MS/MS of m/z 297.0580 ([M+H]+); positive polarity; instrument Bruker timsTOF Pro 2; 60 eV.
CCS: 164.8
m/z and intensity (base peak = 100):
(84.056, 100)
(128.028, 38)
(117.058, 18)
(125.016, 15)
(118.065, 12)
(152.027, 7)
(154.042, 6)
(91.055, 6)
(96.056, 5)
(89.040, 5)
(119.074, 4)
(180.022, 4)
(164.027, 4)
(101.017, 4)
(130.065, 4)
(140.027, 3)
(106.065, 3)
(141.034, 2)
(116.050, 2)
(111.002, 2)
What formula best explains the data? C12H13ClN4OS
Can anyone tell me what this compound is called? N-(5-chloro-2-methylphenyl)-2-[(1-methyl-1H-1,2,4-triazol-5-yl)sulfanyl]acetamide
Predicted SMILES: Cc1ccc(Cl)cc1NC(=O)CSc1ncnn1C
